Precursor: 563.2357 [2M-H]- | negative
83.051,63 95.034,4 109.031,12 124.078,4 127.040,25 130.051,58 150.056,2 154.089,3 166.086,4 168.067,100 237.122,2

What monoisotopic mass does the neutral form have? 282.1216. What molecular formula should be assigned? C13H18N2O5. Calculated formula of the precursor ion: C26H35N4O10-. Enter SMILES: Cc1noc(C)c1C(C)C(=O)N1CCOCC1C(=O)O. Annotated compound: 4-[2-(3,5-dimethyl-1,2-oxazol-4-yl)propanoyl]morpholine-3-carboxylic acid. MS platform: Bruker timsTOF Pro 2. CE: 60 eV. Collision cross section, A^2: 226.7.
